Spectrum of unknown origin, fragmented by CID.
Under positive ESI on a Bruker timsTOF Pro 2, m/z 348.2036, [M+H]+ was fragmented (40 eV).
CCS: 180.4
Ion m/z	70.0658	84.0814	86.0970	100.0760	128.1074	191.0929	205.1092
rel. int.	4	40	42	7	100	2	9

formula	C17H25N5O3
smiles	Cc1nc(C#N)c(N2CCN(C(=O)CN3CCCOC(C)C3)CC2)o1
name	2-methyl-5-{4-[2-(2-methyl-1,4-oxazepan-4-yl)acetyl]piperazin-1-yl}-1,3-oxazole-4-carbonitrile
